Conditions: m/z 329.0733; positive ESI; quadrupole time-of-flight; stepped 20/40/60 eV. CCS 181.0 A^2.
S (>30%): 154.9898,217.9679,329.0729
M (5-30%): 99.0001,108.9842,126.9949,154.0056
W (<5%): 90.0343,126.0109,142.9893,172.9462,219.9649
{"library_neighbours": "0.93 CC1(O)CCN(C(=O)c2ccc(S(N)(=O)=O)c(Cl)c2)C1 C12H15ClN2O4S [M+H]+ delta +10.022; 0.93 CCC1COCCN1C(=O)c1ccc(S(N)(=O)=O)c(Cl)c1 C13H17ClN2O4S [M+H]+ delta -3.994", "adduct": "[M+H]+", "neutral_mass": "328.0648", "formula": "C14H17ClN2O3S", "smiles": "NS(=O)(=O)c1ccc(C(=O)N2CCC(C3CC3)C2)cc1Cl"}
